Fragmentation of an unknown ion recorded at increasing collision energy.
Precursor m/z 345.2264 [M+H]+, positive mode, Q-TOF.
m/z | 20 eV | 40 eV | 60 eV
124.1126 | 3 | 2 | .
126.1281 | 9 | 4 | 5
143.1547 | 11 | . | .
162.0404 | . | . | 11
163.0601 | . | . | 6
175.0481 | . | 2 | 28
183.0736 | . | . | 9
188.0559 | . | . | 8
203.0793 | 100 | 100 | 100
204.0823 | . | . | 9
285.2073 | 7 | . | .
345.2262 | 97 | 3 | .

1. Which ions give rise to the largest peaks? 203.0793 C9H10F3N2+, 175.0481 C7H6F3N2+, 162.0404 C6H5F3N2+, 143.1547 C8H19N2+
2. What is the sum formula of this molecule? C17H27F3N4
3. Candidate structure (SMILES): CN1CCC(C)(CNCc2c(C(F)(F)F)nc3n2CCCC3)CC1
